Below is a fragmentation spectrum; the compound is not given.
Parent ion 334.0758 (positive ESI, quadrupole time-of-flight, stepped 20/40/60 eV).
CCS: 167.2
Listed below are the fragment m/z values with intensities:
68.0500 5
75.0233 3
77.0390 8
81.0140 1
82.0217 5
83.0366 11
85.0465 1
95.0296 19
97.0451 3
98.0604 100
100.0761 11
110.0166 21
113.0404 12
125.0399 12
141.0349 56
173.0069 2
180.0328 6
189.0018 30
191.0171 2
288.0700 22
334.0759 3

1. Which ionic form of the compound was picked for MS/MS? [M+H]+
2. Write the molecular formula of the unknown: C13H16FNO6S
3. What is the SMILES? COc1ccc(S(=O)(=O)N2CCC(OC)(C(=O)O)C2)c(F)c1
